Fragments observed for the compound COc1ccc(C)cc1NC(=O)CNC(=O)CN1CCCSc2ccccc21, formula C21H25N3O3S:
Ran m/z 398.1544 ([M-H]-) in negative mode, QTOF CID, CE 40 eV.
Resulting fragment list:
       M/Z     I(rel)
---------------------
  121.0538         10
  136.0228          9
  148.0401         78
  161.0700          4
  164.0541          7
  178.0739         15
  193.0982        100
